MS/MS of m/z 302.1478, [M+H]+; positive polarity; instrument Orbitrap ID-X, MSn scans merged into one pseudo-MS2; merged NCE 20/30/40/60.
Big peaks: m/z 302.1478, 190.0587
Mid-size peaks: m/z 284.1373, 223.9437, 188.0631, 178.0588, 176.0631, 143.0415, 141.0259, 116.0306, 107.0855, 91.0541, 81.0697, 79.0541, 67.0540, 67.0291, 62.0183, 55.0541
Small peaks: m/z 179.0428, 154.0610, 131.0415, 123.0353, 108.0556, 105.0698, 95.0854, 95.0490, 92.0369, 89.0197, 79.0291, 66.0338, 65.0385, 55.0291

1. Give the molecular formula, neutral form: C14H18F3N3O
2. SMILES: Cc1cc(C(F)(F)F)nc(N2CCCC23CCOCC3)n1
